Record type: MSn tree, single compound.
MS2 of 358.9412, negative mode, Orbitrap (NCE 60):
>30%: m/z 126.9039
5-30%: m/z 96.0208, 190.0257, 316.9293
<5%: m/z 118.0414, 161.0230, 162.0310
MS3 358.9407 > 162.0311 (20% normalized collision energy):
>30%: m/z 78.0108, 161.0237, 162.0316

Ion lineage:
C12H8IO5- -(C3H2IO2)-> C9H6O3-
adduct: [M-H]-
formula: C12H9IO5
smiles: Cc1cc(=O)c2c(OC(C)=O)cc(O)c(I)c2o1
